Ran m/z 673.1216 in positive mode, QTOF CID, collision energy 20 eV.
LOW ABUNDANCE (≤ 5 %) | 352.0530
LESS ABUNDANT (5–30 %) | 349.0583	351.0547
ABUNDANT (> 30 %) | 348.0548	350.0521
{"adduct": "[2M+Na]+", "formula": "C14H16ClN3O2S"}
